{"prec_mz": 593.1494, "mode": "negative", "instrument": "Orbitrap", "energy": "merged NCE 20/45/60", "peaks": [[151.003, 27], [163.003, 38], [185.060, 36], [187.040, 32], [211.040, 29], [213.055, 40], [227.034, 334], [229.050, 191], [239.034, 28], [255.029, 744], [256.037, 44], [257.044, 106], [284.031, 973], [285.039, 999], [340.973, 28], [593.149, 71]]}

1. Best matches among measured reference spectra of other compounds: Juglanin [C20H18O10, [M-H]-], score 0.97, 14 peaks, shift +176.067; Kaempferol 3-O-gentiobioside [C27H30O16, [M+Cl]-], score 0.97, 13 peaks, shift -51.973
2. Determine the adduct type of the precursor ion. [M-H]-
3. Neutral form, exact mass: 594.1585
4. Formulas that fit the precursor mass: C21H35ClO17 (+0.7 ppm), C16H35Cl2F3N8O4S2 (+2.5 ppm), C32H24ClFN6O3 (-2.6 ppm), C27H30O15 (-3.0 ppm), C22H29F2N4O11P (+4.8 ppm); 452 CHNOPSFCl formulas within 5 ppm
5. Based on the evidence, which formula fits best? C27H30O15
6. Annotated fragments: 285.039 C15H9O6-, 284.031 C15H8O6-, 257.044 C14H9O5-, 256.037 C14H8O5-, 255.029 C14H7O5-
7. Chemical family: Phenylpropanoids and polyketides > Flavonoids > Flavonoid glycosides
8. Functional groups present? phenol; alcohol; glycoside; benzene ring
9. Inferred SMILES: CC1OC(OCC2OC(Oc3c(-c4ccc(O)cc4)oc4cc(O)cc(O)c4c3=O)C(O)C(O)C2O)C(O)C(O)C1O
10. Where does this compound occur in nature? Ginkgo biloba, Camellia sinensis and others
